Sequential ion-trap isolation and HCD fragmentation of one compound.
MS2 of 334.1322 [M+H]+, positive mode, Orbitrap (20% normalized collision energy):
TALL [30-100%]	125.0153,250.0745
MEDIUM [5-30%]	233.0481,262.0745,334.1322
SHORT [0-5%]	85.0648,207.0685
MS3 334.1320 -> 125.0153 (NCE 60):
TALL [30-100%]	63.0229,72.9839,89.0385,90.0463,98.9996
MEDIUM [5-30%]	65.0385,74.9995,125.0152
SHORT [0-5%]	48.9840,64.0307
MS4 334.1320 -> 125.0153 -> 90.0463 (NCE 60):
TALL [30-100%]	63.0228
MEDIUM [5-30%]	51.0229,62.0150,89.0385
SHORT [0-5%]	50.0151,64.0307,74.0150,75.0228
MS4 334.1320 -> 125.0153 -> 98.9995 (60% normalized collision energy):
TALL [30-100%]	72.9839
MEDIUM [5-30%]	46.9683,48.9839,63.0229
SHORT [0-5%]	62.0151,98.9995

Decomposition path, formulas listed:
C17H21ClN3O2+ -(C10H15N3O2)-> C7H6Cl+ -(Cl)-> C7H6+
C17H21ClN3O2+ -(C10H15N3O2)-> C7H6Cl+ -(C2H2)-> C5H4Cl+
{"formula": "C17H20ClN3O2", "smiles": "Cc1cc(C(=O)NCc2ccccc2Cl)n(C2CCOCC2)n1"}
